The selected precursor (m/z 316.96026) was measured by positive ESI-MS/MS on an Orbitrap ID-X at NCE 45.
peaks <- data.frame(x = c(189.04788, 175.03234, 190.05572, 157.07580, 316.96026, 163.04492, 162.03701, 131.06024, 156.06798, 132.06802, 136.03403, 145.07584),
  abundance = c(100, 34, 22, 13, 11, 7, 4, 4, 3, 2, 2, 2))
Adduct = [M+H]+
Neutral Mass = 315.9531
Precursor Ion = C10H10IN2S+
Fragments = 190.05572 C10H10N2S+; 189.04788 C10H9N2S+; 175.03234 C9H7N2S+
Neutral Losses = I (an iodine radical) to 190.05572, HI (hydrogen iodide) to 189.04788
Formula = C10H9IN2S
Rdbe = 7
Groups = thiophene, pyrimidine
Smiles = Cc1sc(C)c(-c2ccncn2)c1I
